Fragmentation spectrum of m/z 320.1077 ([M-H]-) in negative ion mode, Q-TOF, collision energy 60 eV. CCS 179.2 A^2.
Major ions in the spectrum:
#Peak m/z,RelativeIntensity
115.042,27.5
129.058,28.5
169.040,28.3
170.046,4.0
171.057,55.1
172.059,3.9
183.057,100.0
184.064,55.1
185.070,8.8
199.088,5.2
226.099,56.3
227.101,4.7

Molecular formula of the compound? C15H19N3O3S
Canonical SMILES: CCS(=O)(=O)N1CCN(C(=O)c2ccc3[nH]ccc3c2)CC1
